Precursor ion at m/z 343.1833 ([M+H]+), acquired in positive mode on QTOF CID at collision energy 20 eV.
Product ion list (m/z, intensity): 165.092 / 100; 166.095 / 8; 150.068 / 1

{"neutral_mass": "342.1755", "formula": "C17H24F2N2O3", "smiles": "COc1ccc(C(C)NC(=O)NC2CCC(F)(F)CC2)cc1OC", "name": "1-(4,4-difluorocyclohexyl)-3-[1-(3,4-dimethoxyphenyl)ethyl]urea"}
